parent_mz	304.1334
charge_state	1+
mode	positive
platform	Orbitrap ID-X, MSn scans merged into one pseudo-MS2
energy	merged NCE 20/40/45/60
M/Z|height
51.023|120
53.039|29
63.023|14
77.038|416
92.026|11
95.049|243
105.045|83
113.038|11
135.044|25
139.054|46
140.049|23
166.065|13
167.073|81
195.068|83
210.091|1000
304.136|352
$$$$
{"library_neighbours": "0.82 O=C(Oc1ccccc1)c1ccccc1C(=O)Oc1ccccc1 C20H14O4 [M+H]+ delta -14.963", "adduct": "[M+H]+", "formula": "C20H17NO2", "fragments": "210.091 C14H12NO+, 195.068 C13H9NO+, 167.073 C12H9N+, 95.049 C6H7O+, 77.038 C6H5+", "smiles": "COc1ccc(C(=Nc2ccccc2)Oc2ccccc2)cc1", "name": "phenyl 4-methoxy-N-phenylbenzenecarboximidoate"}
